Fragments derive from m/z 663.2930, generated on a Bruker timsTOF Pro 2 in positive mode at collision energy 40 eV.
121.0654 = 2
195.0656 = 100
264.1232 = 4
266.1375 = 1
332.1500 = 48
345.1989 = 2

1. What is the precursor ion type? [2M+H]+
2. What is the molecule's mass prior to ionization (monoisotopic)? 331.1420
3. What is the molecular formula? C18H21NO5
4. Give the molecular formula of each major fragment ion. 332.1500 C18H22NO5+, 264.1232 C14H18NO4+, 195.0656 C10H11O4+
5. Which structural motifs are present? amide, alcohol, methoxy, benzene ring, pyrrolidine, furan
6. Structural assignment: COc1ccc(C(=O)N2CCCC2c2ccco2)cc1OCCO
